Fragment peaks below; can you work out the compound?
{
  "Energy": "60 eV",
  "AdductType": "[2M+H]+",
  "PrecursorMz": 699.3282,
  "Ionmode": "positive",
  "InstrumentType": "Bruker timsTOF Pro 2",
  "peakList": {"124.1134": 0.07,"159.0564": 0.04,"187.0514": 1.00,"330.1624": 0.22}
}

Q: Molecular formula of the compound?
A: C18H21F2N3O2
Q: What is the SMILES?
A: c1(C(=O)NCCC2CCC(F)(F)CC2)cccc(-n2cc[nH]c2=O)c1
